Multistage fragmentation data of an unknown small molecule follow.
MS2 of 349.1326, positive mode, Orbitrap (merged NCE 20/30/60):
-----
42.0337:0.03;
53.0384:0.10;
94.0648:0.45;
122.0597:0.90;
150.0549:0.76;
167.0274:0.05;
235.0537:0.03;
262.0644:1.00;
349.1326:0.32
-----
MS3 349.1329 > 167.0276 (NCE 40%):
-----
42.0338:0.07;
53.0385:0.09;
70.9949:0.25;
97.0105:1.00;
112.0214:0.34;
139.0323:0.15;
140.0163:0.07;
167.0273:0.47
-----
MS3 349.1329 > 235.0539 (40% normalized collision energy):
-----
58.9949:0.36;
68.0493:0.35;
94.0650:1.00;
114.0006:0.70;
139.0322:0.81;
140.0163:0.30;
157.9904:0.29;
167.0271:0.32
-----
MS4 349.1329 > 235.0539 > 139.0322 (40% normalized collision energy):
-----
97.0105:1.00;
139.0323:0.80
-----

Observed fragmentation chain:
C16H21N4O3S+ -(C9H14N2O2)-> C7H7N2OS+
Adduct	[M+H]+
Formula	C16H20N4O3S
Smiles	N(C(=O)c1oc(C2CC2)nc1C)c1nc(CN2CCOCC2)cs1
